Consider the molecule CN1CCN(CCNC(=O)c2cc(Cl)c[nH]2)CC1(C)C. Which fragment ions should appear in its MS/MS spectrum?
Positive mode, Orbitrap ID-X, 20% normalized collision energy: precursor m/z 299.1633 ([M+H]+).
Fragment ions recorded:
129.1385,11  171.0319,37  172.1808,8  214.0741,3  242.1055,4  299.1635,100
